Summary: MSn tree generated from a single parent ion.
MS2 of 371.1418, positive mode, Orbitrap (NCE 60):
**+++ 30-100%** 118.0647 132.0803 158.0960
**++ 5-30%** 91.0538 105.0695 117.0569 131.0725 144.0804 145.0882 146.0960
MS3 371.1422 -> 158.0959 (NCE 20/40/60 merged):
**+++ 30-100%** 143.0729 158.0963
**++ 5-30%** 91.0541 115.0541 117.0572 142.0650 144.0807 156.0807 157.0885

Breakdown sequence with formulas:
C20H23N2O3S+ -(C9H11NO3S)-> C11H12N+
What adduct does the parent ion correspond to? [M+H]+. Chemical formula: C20H22N2O3S. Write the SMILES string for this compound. Cc1ccc(N2C(=O)N(c3cccc(C)c3C)C3CS(=O)(=O)CC32)cc1.
